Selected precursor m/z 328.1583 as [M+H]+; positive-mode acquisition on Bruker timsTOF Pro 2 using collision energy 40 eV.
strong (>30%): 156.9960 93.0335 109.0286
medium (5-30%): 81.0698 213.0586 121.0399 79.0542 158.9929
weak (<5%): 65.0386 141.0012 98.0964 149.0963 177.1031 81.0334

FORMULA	C16H25NO4S
SMILES	CC(C)COc1ccc(S(=O)(=O)NC2CCC(CO)C2)cc1
NAME	N-[(1S,3R)-3-(hydroxymethyl)cyclopentyl]-4-(2-methylpropoxy)benzene-1-sulfonamide
